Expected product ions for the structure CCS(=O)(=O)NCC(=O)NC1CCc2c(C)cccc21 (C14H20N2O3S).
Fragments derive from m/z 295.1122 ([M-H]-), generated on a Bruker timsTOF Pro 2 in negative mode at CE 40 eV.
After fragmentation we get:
mz,intensity,formula
63.9628,48,O2S-
73.0408,100,C2H5N2O-
78.9726,5,HNO2S-
79.9811,10,H2NO2S-
93.0011,69,C2H5O2S-
108.0123,38,C2H6NO2S-
129.0712,96,C10H9-
144.0815,14,C10H10N-
165.0317,2,
203.1194,74,C12H15N2O-
CCS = 175.2
